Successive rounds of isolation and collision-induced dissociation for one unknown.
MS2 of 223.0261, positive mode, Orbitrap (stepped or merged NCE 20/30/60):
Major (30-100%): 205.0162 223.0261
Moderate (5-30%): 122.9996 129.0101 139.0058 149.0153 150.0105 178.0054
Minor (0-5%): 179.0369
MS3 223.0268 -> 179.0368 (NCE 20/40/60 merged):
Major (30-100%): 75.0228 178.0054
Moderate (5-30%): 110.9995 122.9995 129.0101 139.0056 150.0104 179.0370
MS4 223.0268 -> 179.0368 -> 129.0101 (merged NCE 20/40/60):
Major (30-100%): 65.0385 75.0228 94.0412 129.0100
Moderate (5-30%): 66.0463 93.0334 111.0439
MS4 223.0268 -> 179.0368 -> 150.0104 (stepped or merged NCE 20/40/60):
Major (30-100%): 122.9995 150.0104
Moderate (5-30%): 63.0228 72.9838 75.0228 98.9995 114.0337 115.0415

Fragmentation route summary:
C10H8ClN2O2+ -(CO2)-> C9H8ClN2+ -(CH3N)-> C8H5ClN+
{"adduct": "[M+H]+", "formula": "C10H7ClN2O2", "smiles": "O=C(O)c1cn[nH]c1-c1ccc(Cl)cc1"}
